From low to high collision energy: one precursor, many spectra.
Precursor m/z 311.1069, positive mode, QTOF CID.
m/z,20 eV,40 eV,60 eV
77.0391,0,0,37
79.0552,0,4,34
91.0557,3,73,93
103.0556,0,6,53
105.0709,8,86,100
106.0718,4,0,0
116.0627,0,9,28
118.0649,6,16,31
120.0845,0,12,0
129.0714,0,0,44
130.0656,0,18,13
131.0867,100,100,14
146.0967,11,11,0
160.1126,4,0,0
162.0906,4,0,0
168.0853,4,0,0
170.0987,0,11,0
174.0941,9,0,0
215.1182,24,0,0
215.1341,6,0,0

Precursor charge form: [M+H]+
Give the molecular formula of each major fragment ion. 116.0627 C9H8+, 105.0709 C8H9+, 103.0556 C8H7+, 91.0557 C7H7+, 79.0552 C6H7+, 77.0391 C6H5+
Formula: C14H18N2O4S
Structure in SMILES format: COCc1ccccc1CS(=O)(=O)Nc1onc(C)c1C
